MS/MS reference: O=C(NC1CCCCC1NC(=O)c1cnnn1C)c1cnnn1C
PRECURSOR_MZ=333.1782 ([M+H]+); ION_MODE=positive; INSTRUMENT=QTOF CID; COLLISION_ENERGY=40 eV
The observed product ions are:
79.054:9 81.070:31 82.029:100 82.040:23 84.056:42 98.096:20 99.055:8 110.035:18 110.097:10 120.081:4 122.097:5 127.061:11 141.103:14 151.123:11 152.119:5 161.036:5 167.141:5 207.124:18 224.150:6 250.129:9
